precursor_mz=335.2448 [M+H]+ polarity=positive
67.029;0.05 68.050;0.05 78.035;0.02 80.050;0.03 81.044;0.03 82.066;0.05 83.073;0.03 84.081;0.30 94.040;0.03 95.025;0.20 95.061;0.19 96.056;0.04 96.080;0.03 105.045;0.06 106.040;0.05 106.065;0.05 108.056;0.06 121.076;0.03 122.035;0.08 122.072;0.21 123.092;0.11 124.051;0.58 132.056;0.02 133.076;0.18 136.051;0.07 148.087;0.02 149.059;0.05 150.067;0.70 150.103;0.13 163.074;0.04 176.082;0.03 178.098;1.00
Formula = C18H30N4O2
Groups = alcohol; tertiary amine; piperidine
Smiles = OCCCOc1cncc(N2CCCC(N3CCCCCC3)C2)n1
Instrument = Bruker timsTOF Pro 2
Collision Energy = 60 eV
Ccs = 177.5
